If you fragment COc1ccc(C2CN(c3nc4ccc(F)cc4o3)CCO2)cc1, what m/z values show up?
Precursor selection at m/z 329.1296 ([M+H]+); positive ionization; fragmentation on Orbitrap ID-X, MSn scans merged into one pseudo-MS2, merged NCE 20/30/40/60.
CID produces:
STRONG [over 30%]: 179.0615,329.1297. MEDIUM [5 to 30%]: 83.0291,109.0447,111.0240,152.0506. WEAK [up to 5%]: 57.0135,98.0400,108.0244,109.0322,123.0352,124.0556,132.0569,135.0804,137.0272,138.0349,152.0379,153.0458,189.0823,269.0725.
